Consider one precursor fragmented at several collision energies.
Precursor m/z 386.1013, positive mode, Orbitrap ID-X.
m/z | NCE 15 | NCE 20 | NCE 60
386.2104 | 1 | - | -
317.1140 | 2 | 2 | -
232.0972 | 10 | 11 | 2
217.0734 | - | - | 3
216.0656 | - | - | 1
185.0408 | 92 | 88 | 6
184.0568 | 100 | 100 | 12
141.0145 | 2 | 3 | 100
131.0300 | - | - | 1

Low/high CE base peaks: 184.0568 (C9H8F2NO+) / 141.0145 (C7H3F2O+).
ADDUCT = [M+H]+
FRAGMENTS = 185.0408 C9H7F2O2+, 184.0568 C9H8F2NO+, 141.0145 C7H3F2O+
FORMULA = C18H15F4NO4
SMILES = C(=O)(OCCOCCNC(=O)c1ccc(F)c(F)c1)c1ccc(F)c(F)c1
